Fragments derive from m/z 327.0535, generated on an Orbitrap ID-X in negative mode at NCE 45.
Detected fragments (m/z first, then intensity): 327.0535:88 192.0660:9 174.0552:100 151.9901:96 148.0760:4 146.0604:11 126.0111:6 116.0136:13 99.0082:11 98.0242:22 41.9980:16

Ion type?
[M-H]-
Based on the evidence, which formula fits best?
C17H13ClN2O3
Fingerprint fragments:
41.9980 = cyanate
What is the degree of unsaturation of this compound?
12
Detected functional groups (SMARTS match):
amide, imide, benzene ring, aryl chloride
Resolved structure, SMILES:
O=C(Nc1ccc(Cl)cc1)c1ccc(N2C(=O)CCC2=O)cc1
